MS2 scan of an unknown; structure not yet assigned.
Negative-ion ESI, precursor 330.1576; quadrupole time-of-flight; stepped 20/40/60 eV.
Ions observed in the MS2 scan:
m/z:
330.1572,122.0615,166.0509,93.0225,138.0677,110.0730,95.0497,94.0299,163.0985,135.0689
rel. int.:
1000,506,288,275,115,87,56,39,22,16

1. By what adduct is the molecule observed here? [M-H]-
2. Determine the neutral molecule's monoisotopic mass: 331.1644
3. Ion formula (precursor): C16H20N5O3-
4. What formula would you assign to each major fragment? 138.0677 C6H8N3O-, 122.0615 C7H8NO-, 110.0730 C5H8N3-, 94.0299 C5H4NO-
5. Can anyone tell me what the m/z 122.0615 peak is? C7H8NO-
6. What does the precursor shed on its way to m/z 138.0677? C10H12N2O2
7. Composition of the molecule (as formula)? C16H21N5O3
8. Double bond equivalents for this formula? 9
9. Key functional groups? amide, pyridine, morpholine
10. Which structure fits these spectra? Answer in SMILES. CCOc1cc(C(=O)N2CCOC(c3nc(CC)n[nH]3)C2)ccn1
